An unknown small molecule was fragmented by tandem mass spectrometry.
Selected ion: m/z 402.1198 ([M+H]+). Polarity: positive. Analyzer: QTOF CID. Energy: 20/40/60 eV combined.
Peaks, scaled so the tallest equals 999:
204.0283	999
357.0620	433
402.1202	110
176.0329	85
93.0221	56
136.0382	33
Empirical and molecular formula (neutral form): C18H19ClF3N3O2. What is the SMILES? CN(C)C(CNC(=O)c1ccc(OCC(F)(F)F)nc1)c1ccccc1Cl.
